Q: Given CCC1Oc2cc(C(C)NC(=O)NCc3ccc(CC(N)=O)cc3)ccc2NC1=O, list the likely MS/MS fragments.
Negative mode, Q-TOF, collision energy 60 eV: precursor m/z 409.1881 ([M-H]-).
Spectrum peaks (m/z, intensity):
133.0530/48
134.0608/100
144.0459/47
150.0793/30
151.0874/40
174.0924/57
191.1186/38
202.0880/26
Collision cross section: 194.7
